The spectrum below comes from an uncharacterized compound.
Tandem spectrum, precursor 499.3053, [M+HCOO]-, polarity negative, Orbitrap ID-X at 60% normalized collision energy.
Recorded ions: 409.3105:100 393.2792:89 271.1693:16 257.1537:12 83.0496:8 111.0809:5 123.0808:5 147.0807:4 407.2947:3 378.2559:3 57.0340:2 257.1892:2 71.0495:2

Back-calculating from [M+HCOO]-, 499.3053 - 44.9982 yields a neutral mass of 454.3071 Da.
Entry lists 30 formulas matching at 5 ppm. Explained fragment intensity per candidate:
C30H43FS +0.3 ppm, 100%
C23H43N4O3P -0.4 ppm, 100%
C22H39FN6O3 +0.7 ppm, 100%
C29H42O4 -2.7 ppm, 100%
C27H41F3O2 +2.7 ppm, 100%
Tied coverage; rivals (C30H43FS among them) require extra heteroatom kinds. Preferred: C29H42O4, -2.7 ppm, RDBE 9.
Here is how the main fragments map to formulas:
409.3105 C28H41O2-, loss of C2H2O4
393.2792 C27H37O2-, loss of C3H6O4
271.1693 C18H23O2-, loss of C12H20O4
257.1537 C17H21O2-, loss of C13H22O4
147.0807 C10H11O-, loss of C20H32O5
123.0808 C8H11O-, loss of C22H32O5
111.0809 C7H11O-, loss of C23H32O5
83.0496 C5H7O-, loss of C25H36O5
The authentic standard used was Antcin A, C29H42O4, SMILES C=C(CCC(C)C1CCC2C3=C(C(=O)CC21C)C1(C)CCC(=O)C(C)C1CC3)C(C)C(=O)O.
What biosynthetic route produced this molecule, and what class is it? Terpenoids > Steroids
Documented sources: Taiwanofungus camphoratus
